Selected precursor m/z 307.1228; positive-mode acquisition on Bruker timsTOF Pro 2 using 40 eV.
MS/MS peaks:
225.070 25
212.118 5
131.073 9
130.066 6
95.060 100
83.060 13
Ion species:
[M+H]+
If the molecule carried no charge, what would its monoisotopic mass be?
306.1150
Main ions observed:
225.070 C10H13N2O2S+; 131.073 C9H9N+; 130.066 C9H8N+; 95.060 C5H7N2+; 83.060 C4H7N2+
Which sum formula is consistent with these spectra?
C14H18N4O2S
Rings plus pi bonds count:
8
Groups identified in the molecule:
aniline nitrogen; sulfonamide; benzene ring; imidazole
Assigned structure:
C1CN(Cc2cncn2C)c2ccc(S(=O)(=O)NC)cc21
